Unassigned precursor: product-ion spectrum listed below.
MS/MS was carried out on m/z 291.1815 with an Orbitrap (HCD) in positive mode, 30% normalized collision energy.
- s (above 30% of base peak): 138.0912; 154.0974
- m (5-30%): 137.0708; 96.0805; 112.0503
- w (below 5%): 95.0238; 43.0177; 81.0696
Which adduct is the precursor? [M+H]+
What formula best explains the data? C15H22N4O2
Which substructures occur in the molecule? amide, pyrazole
Tentative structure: o1nc(C)c(C(C)(C)NC(=O)c2cnn(C(C)C)c2)c1C
